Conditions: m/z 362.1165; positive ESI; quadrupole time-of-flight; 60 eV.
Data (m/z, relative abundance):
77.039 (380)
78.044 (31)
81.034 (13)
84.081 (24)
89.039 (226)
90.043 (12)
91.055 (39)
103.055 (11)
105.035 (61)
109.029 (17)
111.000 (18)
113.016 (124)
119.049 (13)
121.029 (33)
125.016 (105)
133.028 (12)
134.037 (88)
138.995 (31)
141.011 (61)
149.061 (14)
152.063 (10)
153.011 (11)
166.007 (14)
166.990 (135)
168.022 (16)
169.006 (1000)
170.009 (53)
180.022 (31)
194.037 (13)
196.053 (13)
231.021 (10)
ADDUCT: [M+H]+
FORMULA: C19H20ClNO4
SMILES: CCN(Cc1c(Cl)cccc1C(=O)O)CC1COc2ccccc2O1
